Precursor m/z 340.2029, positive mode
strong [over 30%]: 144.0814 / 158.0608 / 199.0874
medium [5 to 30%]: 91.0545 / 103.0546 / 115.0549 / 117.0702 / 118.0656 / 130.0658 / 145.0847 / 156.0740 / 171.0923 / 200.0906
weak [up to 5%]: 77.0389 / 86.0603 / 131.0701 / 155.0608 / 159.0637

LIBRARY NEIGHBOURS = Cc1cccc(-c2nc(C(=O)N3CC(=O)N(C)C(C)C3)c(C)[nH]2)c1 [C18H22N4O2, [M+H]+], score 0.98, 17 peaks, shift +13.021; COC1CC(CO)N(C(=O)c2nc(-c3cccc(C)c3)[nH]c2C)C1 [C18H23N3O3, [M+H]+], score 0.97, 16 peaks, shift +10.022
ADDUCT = [M+H]+
FORMULA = C20H25N3O2
PRECURSOR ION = C20H26N3O2+
FRAGMENTS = 199.0874 C12H11N2O+, 118.0656 C8H8N+, 91.0545 C7H7+
DIAGNOSTIC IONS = 77.0389 = phenyl
SMILES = Cc1cccc(-c2nc(C(=O)N3CCOCC3CC3CC3)c(C)[nH]2)c1
INSTRUMENT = Bruker timsTOF Pro 2
COLLISION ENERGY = 60 eV
CCS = 188.2
